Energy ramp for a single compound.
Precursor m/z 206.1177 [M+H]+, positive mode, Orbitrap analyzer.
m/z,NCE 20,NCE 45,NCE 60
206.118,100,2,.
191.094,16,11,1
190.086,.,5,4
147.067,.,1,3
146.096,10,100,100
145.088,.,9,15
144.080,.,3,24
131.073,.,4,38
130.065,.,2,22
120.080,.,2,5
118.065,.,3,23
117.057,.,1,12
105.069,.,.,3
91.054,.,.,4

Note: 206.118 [C12H16NO2+] is the top peak at low CE, replaced by 146.096 [C10H12N+] once the energy is high.
Question: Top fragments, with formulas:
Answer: 191.094 C11H13NO2+, 146.096 C10H12N+, 145.088 C10H11N+, 144.080 C10H10N+, 131.073 C9H9N+, 130.065 C9H8N+, 118.065 C8H8N+, 117.057 C8H7N+
Question: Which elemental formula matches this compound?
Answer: C12H15NO2
Question: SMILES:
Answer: OC(=O)C1(c2ccc(N(C)C)cc2)CC1
